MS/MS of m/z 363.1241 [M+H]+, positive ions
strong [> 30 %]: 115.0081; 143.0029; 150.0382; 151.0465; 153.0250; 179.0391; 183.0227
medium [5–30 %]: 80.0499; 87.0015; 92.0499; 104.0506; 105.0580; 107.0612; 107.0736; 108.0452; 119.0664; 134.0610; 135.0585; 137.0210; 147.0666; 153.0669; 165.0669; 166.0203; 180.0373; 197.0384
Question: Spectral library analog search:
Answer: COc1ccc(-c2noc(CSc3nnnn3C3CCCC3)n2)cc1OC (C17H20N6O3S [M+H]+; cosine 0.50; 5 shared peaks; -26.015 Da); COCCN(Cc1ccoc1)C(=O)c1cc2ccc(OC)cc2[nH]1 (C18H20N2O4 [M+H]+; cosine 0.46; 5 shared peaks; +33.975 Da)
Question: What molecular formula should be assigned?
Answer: C15H18N6O3S
Question: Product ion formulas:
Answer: 153.0250 C5H5N4S+; 150.0382 C8H8NS+; 115.0081 C2H3N4S+
Question: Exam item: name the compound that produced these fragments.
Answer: 2-[(1-cyclopentyl-1H-1,2,3,4-tetrazol-5-yl)sulfanyl]-N-(4-methyl-3-nitrophenyl)acetamide
Question: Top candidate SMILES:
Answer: Cc1ccc(NC(=O)CSc2nnnn2C2CCCC2)cc1[N+](=O)[O-]
Question: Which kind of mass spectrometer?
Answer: Bruker timsTOF Pro 2
Question: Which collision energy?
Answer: 40 eV
Question: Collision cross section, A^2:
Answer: 187.6
